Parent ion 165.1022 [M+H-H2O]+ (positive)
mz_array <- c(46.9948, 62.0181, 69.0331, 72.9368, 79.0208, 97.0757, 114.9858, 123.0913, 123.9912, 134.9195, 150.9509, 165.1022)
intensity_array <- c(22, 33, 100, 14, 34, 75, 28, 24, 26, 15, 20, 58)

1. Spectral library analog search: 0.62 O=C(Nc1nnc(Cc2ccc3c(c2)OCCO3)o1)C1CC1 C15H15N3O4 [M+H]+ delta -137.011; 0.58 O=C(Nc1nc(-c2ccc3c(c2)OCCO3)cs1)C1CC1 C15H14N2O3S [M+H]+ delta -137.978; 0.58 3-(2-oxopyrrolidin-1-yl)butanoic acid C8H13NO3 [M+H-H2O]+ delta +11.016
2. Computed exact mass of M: 182.1055
3. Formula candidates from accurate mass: C9H14N2O2 (-0.2 ppm), C4H15ClN6 (+4.5 ppm)
4. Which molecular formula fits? C9H14N2O2
5. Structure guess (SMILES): Cc1cc(C)n(C(C)CC(=O)O)n1
6. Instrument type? Orbitrap ID-X
7. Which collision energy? merged NCE 20/30/60
